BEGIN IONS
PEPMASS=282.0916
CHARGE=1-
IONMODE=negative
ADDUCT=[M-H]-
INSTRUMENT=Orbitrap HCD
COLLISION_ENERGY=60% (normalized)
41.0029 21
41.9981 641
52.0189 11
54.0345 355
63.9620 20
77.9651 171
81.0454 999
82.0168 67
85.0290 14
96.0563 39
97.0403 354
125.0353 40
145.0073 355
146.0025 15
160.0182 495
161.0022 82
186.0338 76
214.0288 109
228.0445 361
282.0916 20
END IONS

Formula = C12H17N3O3S
Groups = amide, sulfonamide, pyrazole
Smiles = CC1CC=CCC1C(=O)NS(=O)(=O)c1ccnn1C
